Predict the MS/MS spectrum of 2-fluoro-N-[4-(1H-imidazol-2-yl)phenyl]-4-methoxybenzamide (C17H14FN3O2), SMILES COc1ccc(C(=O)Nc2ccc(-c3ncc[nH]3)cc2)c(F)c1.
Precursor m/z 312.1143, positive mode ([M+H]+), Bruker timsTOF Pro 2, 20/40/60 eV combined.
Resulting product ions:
77.0393(25); 95.0296(49) C6H4F+; 110.0168(54); 120.0448(33) C7H6NO+; 131.0610(21); 132.0685(150); 139.0195(79) C7H4FO2+; 153.0350(386) C8H6FO2+; 158.0719(24); 159.0794(291); 161.0713(171); 186.0666(35) C10H8N3O+; 312.1151(999) C17H15FN3O2+
CCS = 178.6
